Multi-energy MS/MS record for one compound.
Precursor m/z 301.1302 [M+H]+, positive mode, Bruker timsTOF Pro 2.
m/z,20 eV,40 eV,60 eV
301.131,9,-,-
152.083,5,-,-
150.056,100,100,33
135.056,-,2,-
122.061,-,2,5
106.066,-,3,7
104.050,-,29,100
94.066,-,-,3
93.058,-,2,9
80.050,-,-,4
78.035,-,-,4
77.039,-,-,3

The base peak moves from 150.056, C8H8NO2+, at the lowest energy to 104.050, C7H6N+, at the highest.
Q: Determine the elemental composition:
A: C15H16N4O3
Q: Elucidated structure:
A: Cc1ncc(C(=O)NC(Cc2ccncc2)C(=O)O)c(C)n1
Q: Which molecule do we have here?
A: 2-[(2,4-dimethylpyrimidin-5-yl)formamido]-3-(pyridin-4-yl)propanoic acid
